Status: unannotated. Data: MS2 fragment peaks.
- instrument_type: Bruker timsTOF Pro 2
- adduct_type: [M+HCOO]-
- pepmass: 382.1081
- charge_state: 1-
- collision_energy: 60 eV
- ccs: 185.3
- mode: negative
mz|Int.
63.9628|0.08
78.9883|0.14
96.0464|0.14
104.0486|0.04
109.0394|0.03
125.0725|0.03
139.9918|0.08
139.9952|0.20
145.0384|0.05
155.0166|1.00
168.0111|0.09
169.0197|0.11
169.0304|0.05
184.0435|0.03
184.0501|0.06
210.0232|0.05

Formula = C15H19N3O4S
Smiles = Cc1noc(C)c1CNC(=O)NCc1ccc(S(C)(=O)=O)cc1
